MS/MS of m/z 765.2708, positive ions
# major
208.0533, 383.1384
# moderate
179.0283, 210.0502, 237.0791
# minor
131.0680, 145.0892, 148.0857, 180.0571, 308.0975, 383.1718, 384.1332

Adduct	[2M+H]+
Neutral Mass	382.1309
Formula	C19H19ClN6O
Fragments	383.1384 C19H20ClN6O+, 237.0791 C12H14ClN2O+, 208.0533 C11H11ClNO+
Groups	amide; secondary amine; benzene ring; pyrrolidine; aryl chloride
Smiles	O=C(NCc1nnnn1-c1ccccc1)C1CNCC1c1ccc(Cl)cc1
Instrument	Bruker timsTOF Pro 2
Collision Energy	20/40/60 eV combined
Ccs	280.6
